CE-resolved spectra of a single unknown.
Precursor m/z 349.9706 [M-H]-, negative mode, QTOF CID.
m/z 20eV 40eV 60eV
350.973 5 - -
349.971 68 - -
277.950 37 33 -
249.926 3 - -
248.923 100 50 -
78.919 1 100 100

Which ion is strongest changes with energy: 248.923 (C7H6BrO3S-) at the low end, 78.919 (Br-) at the high end.
1. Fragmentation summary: 277.950 C8H9BrNO3S-; 248.923 C7H6BrO3S-; 78.919 Br-
2. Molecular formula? C11H14BrNO5S
3. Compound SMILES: COc1cc(Br)cc(S(=O)(=O)N(C)C(C)C(=O)O)c1
